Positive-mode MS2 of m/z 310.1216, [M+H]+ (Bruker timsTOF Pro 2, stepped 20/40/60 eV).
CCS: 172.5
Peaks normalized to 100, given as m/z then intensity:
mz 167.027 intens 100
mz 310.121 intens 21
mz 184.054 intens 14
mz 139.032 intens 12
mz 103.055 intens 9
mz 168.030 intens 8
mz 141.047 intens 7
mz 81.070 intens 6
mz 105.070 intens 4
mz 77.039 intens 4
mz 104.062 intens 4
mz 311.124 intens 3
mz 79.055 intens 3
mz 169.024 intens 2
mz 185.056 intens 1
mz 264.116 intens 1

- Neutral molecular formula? C16H20ClNO3
- Elucidated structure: Cc1cc(Cl)c(C(=O)NC2CCC(C(=O)O)CC2)cc1C
